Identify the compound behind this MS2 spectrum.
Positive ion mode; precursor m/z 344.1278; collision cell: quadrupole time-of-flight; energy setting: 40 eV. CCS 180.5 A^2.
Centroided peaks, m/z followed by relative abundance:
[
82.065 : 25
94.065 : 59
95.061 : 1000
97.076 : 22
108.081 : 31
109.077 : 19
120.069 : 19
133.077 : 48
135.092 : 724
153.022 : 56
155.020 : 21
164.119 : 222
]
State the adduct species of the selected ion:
[M+H]+
So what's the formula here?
C17H18ClN5O
Please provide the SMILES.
Cn1cc(C2CCCN2Cc2nc(-c3ccccc3Cl)no2)cn1
